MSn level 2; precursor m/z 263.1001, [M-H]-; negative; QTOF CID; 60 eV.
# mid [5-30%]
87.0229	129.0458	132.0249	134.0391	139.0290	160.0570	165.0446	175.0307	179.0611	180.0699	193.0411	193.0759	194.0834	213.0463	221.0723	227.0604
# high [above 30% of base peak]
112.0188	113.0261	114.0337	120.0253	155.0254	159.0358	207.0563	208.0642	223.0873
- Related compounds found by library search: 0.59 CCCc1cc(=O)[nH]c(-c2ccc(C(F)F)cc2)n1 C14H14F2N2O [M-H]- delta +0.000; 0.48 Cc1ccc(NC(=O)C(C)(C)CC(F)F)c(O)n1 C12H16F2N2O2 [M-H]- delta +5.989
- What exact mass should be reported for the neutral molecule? 264.1074
- Possible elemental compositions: C14H14F2N2O (-0.2 ppm), C10H21N2O2PS (+4.7 ppm), C7H17N6O3P (-9.8 ppm); 19 CHNOPSFCl formulas within 10 ppm
- Formula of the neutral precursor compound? C14H14F2N2O
- Structural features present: benzene ring; pyrimidine
- Inferred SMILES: CCc1nc(-c2ccc(C(F)F)cc2)[nH]c(=O)c1C
